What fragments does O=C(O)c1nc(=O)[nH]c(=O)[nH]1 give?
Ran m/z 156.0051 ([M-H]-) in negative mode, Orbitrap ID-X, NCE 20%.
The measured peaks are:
minor [≤ 5 %]: m/z 85.0039, 156.0046 [C4H2N3O4-]
dominant [> 30 %]: m/z 41.9981 [CNO-], 112.0148 [C3H2N3O2-]
